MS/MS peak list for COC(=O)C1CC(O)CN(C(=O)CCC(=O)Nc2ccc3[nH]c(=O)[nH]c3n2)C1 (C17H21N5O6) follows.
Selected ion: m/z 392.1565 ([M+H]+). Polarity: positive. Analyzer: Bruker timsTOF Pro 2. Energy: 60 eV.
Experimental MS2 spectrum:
m/z 82.066 intensidad 71 = C5H8N+
m/z 110.061 intensidad 100 = C6H8NO+
m/z 128.072 intensidad 34 = C6H10NO2+
m/z 134.036 intensidad 59 = C6H4N3O+
m/z 140.072 intensidad 50 = C7H10NO2+
m/z 142.087 intensidad 95 = C7H12NO2+
m/z 187.062 intensidad 85 = C9H7N4O+
m/z 214.108 intensidad 46
